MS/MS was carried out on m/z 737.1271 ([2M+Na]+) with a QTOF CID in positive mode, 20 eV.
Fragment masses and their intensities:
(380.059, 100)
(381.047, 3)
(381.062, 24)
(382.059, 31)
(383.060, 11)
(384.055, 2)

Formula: C18H16ClN3OS
Annotate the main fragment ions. 380.059 C18H16ClN3NaOS+
